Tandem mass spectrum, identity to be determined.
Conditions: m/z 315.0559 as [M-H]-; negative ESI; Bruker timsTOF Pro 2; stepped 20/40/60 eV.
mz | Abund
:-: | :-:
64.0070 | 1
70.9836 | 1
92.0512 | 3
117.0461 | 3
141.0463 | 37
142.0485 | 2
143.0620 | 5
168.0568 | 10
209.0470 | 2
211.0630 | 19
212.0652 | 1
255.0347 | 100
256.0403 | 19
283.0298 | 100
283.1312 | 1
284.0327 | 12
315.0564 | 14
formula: C14H12N4O3S
smiles: COC(=O)CSc1nc2c(cnn2-c2ccccc2)c(=O)[nH]1
